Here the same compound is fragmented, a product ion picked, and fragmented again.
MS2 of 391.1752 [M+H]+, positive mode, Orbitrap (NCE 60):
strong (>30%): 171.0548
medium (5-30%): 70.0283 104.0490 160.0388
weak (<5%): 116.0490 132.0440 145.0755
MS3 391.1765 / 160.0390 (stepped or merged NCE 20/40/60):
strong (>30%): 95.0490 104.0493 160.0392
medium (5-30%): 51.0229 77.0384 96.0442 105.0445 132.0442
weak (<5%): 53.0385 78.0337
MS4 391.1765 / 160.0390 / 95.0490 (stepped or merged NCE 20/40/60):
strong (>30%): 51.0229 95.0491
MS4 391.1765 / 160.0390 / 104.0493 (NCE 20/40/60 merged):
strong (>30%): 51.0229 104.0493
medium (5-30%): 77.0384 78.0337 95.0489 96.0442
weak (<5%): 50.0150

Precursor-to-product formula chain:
C22H23N4O3+, minus C13H17N3O gives C9H6NO2+, minus C2O2 gives C7H6N+
What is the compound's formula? C22H22N4O3
Assigned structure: Cc1c(NC(=O)c2cnn(-c3ccccc3)c2)cccc1C(=O)N1CCOCC1
